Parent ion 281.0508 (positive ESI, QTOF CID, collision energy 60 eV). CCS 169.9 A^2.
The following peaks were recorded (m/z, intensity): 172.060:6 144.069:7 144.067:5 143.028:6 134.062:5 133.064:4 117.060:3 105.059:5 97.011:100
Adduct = [M+H]+
Precursor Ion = C13H14ClN2OS+
Formula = C13H13ClN2OS
Rdbe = 8
Smiles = O=C(CNCc1cccs1)Nc1cccc(Cl)c1
